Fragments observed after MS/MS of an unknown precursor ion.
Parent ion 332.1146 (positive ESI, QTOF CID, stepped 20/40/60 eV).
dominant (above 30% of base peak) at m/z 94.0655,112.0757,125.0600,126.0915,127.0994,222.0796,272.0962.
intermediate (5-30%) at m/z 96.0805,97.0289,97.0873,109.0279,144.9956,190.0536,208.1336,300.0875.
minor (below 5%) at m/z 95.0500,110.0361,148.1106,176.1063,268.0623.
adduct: [M+H]+
precursor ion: C14H22NO6S+
formula: C14H21NO6S
groups: ester, methoxy, sulfonamide, piperidine, furan
smiles: COCC1(C(=O)OC)CCCCN1S(=O)(=O)c1ccc(C)o1
